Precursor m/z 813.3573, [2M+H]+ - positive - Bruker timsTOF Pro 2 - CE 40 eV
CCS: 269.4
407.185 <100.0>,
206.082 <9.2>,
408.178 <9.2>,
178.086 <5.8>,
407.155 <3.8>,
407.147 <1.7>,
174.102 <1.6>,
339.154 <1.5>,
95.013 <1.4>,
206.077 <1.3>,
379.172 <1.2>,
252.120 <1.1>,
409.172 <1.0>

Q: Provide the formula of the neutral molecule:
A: C21H22N6O3
Q: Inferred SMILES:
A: n1(C2CC2)nnnc1-c1cccc(NC(=O)C2CCN(C(=O)c3ccco3)CC2)c1
Q: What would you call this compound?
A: N-[3-(1-cyclopropyl-1H-1,2,3,4-tetrazol-5-yl)phenyl]-1-(furan-2-carbonyl)piperidine-4-carboxamide
